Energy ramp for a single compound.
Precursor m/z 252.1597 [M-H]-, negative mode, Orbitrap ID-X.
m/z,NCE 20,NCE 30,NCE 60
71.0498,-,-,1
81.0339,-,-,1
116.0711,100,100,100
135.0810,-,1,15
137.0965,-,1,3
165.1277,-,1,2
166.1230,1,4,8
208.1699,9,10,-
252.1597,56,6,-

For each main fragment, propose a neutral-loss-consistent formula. 135.0810 C9H11O-; 116.0711 C5H10NO2-
Best-fit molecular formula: C14H23NO3
Elucidated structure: CCC(C(=O)O)N(C)C(=O)CC1CC2CCC1C2
